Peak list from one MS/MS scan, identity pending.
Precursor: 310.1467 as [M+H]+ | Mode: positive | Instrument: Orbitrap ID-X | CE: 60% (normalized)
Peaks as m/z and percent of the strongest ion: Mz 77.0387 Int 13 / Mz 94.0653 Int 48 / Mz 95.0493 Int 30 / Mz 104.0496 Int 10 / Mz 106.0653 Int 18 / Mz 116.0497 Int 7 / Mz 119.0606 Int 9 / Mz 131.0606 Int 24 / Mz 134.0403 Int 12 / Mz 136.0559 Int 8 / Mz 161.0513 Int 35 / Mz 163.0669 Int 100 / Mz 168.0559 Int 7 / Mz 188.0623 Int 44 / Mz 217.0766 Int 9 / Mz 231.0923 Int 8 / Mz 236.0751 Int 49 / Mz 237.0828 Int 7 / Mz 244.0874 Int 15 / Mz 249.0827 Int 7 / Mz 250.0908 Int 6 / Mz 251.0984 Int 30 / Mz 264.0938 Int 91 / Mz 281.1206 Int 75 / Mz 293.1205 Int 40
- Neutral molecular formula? C17H16FN5
- Identify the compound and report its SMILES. NCc1ccc(Nc2ncc(F)c(Nc3ccccc3)n2)cc1
